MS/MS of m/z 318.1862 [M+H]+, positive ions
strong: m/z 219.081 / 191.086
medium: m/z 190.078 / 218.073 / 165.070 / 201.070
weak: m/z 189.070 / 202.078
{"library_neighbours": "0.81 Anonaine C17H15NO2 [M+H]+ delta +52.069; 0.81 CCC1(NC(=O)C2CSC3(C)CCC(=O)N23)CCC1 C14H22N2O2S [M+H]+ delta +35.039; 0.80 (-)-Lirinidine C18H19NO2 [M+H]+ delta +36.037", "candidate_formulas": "C19H24FNO2 (-0.6 ppm), C10H26F2N5O2P (-0.9 ppm), C14H25ClFN5 (+2.1 ppm), C22H23NO (+3.0 ppm), C16H25F2NO3 (-4.2 ppm); 11 CHNOPSFCl formulas within 5 ppm", "formula": "C22H23NO", "fragments": "219.081 C16H11O+; 218.073 C16H10O+; 201.070 C16H9+; 191.086 C15H11+; 190.078 C15H10+; 189.070 C15H9+; 165.070 C13H9+", "class": "Indanones", "smiles": "O=C1C(=Cc2ccccc2)C(NC2CCCCC2)c2ccccc21", "name": "(E/Z)-BCI", "instrument": "Orbitrap ID-X", "collision_energy": "stepped or merged NCE 15/20/60"}
